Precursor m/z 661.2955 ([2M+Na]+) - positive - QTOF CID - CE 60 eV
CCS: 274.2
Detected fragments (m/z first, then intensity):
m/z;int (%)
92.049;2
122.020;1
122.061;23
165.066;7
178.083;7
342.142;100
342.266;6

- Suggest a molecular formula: C16H21N3O4
- Suggested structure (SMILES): COc1cccnc1CNC(=O)c1cc(COC(C)(C)C)on1
